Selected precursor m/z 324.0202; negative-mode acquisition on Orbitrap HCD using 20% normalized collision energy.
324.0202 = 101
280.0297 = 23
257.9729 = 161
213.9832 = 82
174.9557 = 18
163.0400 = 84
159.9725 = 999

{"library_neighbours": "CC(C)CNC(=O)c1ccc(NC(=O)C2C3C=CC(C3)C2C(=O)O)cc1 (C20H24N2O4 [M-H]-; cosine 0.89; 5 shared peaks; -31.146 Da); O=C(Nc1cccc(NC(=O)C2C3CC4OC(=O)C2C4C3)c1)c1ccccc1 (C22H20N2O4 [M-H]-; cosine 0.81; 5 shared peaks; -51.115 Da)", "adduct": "[M-H]-", "formula": "C15H13Cl2NO3", "precursor_ion": "C15H12Cl2NO3-", "rdbe": "9", "smiles": "O=C(O)C1C2C=CC(C2)C1C(=O)Nc1ccc(Cl)c(Cl)c1"}
